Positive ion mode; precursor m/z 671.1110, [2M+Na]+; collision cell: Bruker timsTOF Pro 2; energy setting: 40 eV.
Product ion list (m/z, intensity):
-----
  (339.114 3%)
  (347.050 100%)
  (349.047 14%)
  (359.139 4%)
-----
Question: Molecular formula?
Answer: C14H16N2O3S2
